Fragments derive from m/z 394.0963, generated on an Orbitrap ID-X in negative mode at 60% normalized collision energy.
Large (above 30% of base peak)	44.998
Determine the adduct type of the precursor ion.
[M+HCOO]-
Formula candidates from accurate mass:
C17H19NO5S (-0.8 ppm), C9H23N3O7S2 (+1.0 ppm), C11H20N5O4PS (+2.1 ppm), C13H13ClFN9 (+4.2 ppm); 44 CHNOPSFCl formulas within 5 ppm
Which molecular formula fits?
C17H19NO5S
Detected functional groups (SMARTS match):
sulfonamide, benzene ring
Assigned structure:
O=S(=O)(c1ccc(CC)cc1)N1CC(Oc2cc(C)oc(=O)c2)C1
